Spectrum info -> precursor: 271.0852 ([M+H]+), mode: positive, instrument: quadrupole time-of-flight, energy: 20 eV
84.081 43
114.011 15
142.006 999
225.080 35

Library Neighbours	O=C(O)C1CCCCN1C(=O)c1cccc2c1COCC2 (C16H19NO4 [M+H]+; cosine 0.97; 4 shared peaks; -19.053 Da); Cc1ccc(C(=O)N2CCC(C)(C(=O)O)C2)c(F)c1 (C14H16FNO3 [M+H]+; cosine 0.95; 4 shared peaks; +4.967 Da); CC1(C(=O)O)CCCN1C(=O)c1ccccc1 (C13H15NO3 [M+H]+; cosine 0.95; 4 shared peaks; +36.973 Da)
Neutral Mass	270.0771
Formula	C12H15ClN2O3
Fragments	225.080 C11H14ClN2O+; 142.006 C6H5ClNO+; 84.081 C5H10N+
Diagnostic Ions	84.081 = tetrahydropyridinium (piperidine type)
Smiles	Cn1cc(Cl)cc1C(=O)N1CCCCC1C(=O)O
